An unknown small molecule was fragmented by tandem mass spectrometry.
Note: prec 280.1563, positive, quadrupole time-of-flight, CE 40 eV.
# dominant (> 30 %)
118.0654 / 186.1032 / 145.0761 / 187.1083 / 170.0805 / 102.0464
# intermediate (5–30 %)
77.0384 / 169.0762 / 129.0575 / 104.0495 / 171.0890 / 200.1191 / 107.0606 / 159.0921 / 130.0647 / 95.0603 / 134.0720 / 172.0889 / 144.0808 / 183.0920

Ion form [M+H]+; neutral M computed as 280.1563 - 1.0073 = 279.1490.
10 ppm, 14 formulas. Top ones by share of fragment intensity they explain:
C13H18FN5O -1.8 ppm, 75%
C16H17N5 +2.2 ppm, 79%
C15H21NO4 +7.0 ppm, 66%
C13H21N5S -9.8 ppm, 75%
The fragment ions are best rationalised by C16H17N5 (delta +2.2 ppm, RDBE 11).
Which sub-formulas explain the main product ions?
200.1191 C12H14N3+, loss of C4H4N2
186.1032 C11H12N3+, loss of C5H6N2
169.0762 C11H9N2+, loss of C5H9N3
107.0606 C6H7N2+, loss of C10H11N3
77.0384 C6H5+, loss of C10H13N5; phenyl
Substructure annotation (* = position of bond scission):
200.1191 *CNc1c(C)nn(-c2ccccc2)c1C
186.1032 *Nc1c(C)nn(-c2ccccc2)c1C
169.0762 *c1c(C)nn(-c2ccccc2)c1C
77.0384 *c1ccccc1
Identity: 3,5-dimethyl-1-phenyl-N-[(pyrimidin-2-yl)methyl]-1H-pyrazol-4-amine, C16H17N5, structure Cc1nn(-c2ccccc2)c(C)c1NCc1ncccn1.
